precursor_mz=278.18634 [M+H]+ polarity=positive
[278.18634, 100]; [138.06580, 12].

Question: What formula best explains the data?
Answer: C15H23N3O2
Question: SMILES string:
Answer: Cc1nnccc1C(=O)NC1(CO)CCCCCCC1
Question: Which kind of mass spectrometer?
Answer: Orbitrap ID-X
Question: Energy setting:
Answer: NCE 15%
